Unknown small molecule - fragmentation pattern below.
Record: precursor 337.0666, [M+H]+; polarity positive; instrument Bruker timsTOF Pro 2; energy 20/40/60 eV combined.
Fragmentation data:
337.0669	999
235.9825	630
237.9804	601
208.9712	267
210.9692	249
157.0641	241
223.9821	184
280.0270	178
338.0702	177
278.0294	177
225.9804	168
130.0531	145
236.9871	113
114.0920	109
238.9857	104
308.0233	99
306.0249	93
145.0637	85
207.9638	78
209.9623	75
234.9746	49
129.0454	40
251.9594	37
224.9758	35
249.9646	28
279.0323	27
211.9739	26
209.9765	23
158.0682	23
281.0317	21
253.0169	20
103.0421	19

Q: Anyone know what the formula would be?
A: C14H17BrN4O
Q: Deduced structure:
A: CNC(=O)C(C)(C)CNc1ccnc2cc(Br)cnc12
